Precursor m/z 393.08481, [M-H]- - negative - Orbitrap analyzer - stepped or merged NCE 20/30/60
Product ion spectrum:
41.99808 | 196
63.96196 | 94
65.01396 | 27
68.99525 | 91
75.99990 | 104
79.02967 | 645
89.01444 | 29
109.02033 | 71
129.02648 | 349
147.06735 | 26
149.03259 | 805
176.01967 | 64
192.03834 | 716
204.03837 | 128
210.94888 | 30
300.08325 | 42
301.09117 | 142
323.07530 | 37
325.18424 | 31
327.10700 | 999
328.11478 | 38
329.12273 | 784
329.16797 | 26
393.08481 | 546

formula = C14H17F3N4O4S
smiles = CNC(=O)C1CCS(=O)(=O)C12CN(C(=O)c1n[nH]c(C(F)(F)F)c1C)C2
